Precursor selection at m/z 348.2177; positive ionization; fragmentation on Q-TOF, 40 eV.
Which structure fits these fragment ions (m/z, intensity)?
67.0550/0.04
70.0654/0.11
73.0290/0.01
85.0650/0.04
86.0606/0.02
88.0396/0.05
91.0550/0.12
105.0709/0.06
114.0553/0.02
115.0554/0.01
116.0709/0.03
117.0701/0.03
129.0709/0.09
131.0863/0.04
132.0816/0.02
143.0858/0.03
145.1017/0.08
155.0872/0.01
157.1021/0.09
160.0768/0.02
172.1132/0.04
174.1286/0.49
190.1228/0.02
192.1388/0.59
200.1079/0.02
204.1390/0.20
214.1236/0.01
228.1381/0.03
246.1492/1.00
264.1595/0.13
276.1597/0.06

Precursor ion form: [M+H]+
What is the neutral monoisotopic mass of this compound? 347.2097
Annotated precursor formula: C20H30NO4+
Write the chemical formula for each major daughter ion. 264.1595 C15H22NO3+; 246.1492 C15H20NO2+; 204.1390 C13H18NO+; 192.1388 C12H18NO+; 174.1286 C12H16N+
Signature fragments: 91.0550 = benzyl/tropylium
So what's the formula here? C20H29NO4
How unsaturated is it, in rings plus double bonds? 7
Annotation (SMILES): C1COCCC1OCCC(=O)N1CCC(c2ccccc2)C(CO)C1
